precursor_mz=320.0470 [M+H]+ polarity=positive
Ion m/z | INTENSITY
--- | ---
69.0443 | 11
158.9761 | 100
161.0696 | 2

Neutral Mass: 319.0392
Candidate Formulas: C14H11Cl2N5 (+1.8 ppm), C14H7F2N3O4 (-2.3 ppm), C10H16Cl2FNO5 (+2.4 ppm), C13H10F4NO2P (+3.7 ppm); 40 CHNOPSFCl formulas within 5 ppm
Formula: C14H11Cl2N5
Precursor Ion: C14H12Cl2N5+
Rdbe: 11
Smiles: Clc1ccc(CNc2cc(-n3ccnc3)ncn2)c(Cl)c1
Instrument: Orbitrap ID-X
Collision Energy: 60% (normalized)
